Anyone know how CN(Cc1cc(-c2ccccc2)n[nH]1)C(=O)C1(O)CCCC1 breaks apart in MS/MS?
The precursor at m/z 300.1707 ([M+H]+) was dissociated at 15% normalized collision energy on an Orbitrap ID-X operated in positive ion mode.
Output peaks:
126.0912 35 C7H12NO+
144.1018 92 C7H14NO2+
157.0760 436 C10H9N2+
175.0866 73
188.1182 999 C11H14N3+
269.1287 47 C16H17N2O2+
282.1602 124 C17H20N3O+
300.1708 109 C17H22N3O2+
